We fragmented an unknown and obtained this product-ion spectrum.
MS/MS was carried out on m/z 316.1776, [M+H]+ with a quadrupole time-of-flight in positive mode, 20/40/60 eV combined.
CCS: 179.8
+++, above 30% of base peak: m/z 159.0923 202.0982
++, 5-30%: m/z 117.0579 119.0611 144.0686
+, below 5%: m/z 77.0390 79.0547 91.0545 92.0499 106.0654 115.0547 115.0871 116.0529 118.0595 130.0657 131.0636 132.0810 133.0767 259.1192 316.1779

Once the [M+H]+ adduct is accounted for, M = 316.1776 - 1.0073 = 315.1703 Da.
Filtering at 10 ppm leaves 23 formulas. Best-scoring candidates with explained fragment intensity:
C16H21N5O2 +2.5 ppm, 96%
C11H22ClN9 +5.2 ppm, 57%
C11H19F2N9 -9.0 ppm, 53%
Looks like C16H21N5O2 is the answer: fragments fit, +2.5 ppm, RDBE 9.
Reading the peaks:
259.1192 C13H15N4O2+, loss of C3H7N
202.0982 C11H12N3O+, loss of C5H10N2O
159.0923 C10H11N2+, loss of C6H11N3O2
144.0686 C9H8N2+, loss of C7H14N3O2
119.0611 C7H7N2+, loss of C9H15N3O2
Fragment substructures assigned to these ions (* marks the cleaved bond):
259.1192 *C(=O)CN(*)C(=O)NCCc1nn(C)c2ccccc12
202.0982 *C(=O)NCCc1nn(C)c2ccccc12
159.0923 *CCc1nn(C)c2ccccc12
144.0686 *Cc1nn(C)c2ccccc12
The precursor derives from 3-ethyl-N-[2-(1-methyl-1H-indazol-3-yl)ethyl]-4-oxoimidazolidine-1-carboxamide (C16H21N5O2), SMILES CCN1CN(C(=O)NCCc2nn(C)c3ccccc23)CC1=O.
Alternative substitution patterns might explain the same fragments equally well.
